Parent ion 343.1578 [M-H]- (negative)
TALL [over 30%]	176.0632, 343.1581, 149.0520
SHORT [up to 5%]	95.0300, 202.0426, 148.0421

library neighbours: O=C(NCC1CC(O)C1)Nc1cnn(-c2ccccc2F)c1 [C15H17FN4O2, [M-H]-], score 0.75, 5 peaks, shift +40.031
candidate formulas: C10H23ClF2N8O (-0.2 ppm), C18H21FN4O2 (+0.6 ppm), C11H29N4O4PS (+1.1 ppm); 53 CHNOPSFCl formulas within 10 ppm
formula: C18H21FN4O2
precursor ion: C18H20FN4O2-
fragments: 176.0632 C9H7FN3-; 95.0300 C6H4F-
smiles: O=C(Nc1cnn(-c2ccccc2F)c1)NC1CCCC2OCCC12
instrument: Bruker timsTOF Pro 2
collision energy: 20/40/60 eV combined
ccs: 190.6
